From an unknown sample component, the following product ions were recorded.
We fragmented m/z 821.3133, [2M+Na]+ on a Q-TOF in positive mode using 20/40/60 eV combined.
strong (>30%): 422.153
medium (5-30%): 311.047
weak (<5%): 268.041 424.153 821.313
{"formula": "C21H25N3O3S", "smiles": "O=C(NCc1ccccc1NS(=O)(=O)c1ccccc1)N1CCCC12CCC2"}
